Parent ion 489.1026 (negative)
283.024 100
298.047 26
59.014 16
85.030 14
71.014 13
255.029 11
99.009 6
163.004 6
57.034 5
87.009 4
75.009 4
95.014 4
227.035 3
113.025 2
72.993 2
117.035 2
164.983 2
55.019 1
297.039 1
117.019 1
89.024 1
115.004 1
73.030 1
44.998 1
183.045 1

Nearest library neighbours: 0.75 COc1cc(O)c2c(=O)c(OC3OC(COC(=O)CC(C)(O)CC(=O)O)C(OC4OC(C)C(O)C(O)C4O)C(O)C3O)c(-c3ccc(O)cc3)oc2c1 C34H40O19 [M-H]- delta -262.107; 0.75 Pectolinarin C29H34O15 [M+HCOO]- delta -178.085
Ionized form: [M-H]-
Candidate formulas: C23H22O12 (-2.5 ppm), C21H15FN10O2S (+3.0 ppm), C14H30ClF2N2O8PS (-3.7 ppm), C21H23N4O6PS (+4.7 ppm); 250 CHNOPSFCl formulas within 5 ppm
Which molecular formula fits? C23H22O12
Top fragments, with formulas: 298.047 C16H10O6-, 85.030 C4H5O2-, 59.014 C2H3O2-
NP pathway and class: Shikimates and Phenylpropanoids / Flavonoids
Enter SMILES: c1c(OC2OC(C(=O)O)C(O)C(O)C2O)c(OC)c(O)c2c(=O)cc(-c3ccc(OC)cc3)oc12
Which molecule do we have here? Comanthoside B
Taxonomic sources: Comanthosphace japonica
MS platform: Orbitrap ID-X
Which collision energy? NCE 60
